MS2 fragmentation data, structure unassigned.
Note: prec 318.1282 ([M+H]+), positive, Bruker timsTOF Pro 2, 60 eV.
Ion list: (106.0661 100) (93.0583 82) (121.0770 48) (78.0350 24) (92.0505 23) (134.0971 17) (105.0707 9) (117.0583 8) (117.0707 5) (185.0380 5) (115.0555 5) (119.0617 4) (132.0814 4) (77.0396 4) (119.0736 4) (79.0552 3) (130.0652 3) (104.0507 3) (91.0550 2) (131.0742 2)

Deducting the [M+H]+ adduct from the precursor gives 318.1282 - 1.0073 = 317.1209 Da.
49 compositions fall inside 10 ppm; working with C16H19N3O2S (+3.5 ppm; RDBE 9).
Annotated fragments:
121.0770 C7H9N2+, loss of C9H11NO2S
106.0661 C7H8N+, loss of C9H12N2O2S
93.0583 C6H7N+, loss of C10H13N2O2S
92.0505 C6H6N+, loss of C10H14N2O2S
78.0350 C5H4N+, loss of C11H16N2O2S
Solution: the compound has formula C16H19N3O2S and SMILES O=S(=O)(NCCc1ccccn1)N1CCc2ccccc2C1.
